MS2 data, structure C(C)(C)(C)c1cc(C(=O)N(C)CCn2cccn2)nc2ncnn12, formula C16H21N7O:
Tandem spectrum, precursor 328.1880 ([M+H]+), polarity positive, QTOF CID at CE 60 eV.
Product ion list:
mz[119.036] = 70; mz[133.071] = 15; mz[159.067] = 24; mz[173.083] = 15; mz[174.090] = 100; mz[175.097] = 65; mz[177.103] = 21; mz[187.099] = 22; mz[203.095] = 38; mz[217.108] = 18; mz[230.104] = 24; mz[244.120] = 22
